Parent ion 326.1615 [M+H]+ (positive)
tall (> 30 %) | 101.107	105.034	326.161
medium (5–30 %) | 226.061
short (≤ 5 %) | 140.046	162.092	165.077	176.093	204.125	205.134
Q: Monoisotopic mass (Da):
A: 325.1539
Q: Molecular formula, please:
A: C17H19N5O2
Q: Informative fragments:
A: 105.034 = benzoyl
Q: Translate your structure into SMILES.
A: Nc1nccnc1C(=O)N1CCCN(C(=O)c2ccccc2)CC1
Q: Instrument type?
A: Orbitrap ID-X
Q: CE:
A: 20% (normalized)
